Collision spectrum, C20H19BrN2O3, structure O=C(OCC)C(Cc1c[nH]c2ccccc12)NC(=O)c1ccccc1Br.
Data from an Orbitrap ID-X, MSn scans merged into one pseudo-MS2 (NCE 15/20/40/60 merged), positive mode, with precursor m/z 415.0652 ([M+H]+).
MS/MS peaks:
major at m/z 182.9439; 341.0284.
moderate at m/z 75.0228; 76.0306; 77.0385; 94.0411; 115.0541; 130.0650; 170.0600; 182.9551; 216.1019; 369.0233.
minor at m/z 103.0541; 143.0728; 172.9596; 188.0706.
